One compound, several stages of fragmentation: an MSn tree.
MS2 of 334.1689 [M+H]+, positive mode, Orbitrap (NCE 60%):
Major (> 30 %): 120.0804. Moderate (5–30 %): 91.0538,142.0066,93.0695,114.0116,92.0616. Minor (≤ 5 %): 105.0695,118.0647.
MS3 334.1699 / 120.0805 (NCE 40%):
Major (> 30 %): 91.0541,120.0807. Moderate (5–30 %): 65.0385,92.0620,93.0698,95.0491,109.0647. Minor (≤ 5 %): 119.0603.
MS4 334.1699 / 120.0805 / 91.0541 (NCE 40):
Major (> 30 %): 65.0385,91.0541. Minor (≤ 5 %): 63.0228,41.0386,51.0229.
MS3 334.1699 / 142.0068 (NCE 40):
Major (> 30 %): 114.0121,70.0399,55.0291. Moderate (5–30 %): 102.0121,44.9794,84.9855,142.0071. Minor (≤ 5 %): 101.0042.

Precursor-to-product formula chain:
C16H24N5OS+, minus C8H14N4OS gives C8H10N+, minus CH3N gives C7H7+
C16H24N5OS+, minus C12H20N2 gives C4H4N3OS+
FORMULA: C16H23N5OS
SMILES: Cc1ccc(CNn2cnnc2SCC(=O)NC(C)(C)C)cc1
